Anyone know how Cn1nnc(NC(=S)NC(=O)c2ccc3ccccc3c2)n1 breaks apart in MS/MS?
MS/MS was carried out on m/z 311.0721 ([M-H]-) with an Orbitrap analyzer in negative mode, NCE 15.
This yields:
57.9751 6 (CNS-), 170.0602 100 (C11H8NO-), 195.0554 55, 224.0819 2, 240.0351 25
240.0600 7, 249.0770 5, 251.0929 8, 283.0648 10, 311.0709 3 (C14H11N6OS-)
